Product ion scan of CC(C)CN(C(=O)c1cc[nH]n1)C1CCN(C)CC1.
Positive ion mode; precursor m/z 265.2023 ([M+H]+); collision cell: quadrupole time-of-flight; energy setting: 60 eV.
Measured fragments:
mz = np.array([67.053, 68.050, 70.065, 82.064, 83.073, 86.096, 94.066, 95.024, 96.081, 98.096, 108.043])
intensity = np.array([4, 8, 81, 10, 20, 3, 2, 65, 23, 100, 3])
Ion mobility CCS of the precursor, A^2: 162.2
